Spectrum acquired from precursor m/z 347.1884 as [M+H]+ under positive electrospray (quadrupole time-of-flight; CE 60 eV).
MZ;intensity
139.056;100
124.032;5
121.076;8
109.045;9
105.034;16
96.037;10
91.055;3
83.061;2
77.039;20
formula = C18H23FN4O2
smiles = COc1ccc(CNCC2CC(=O)N(C)C2c2nccn2C)cc1F
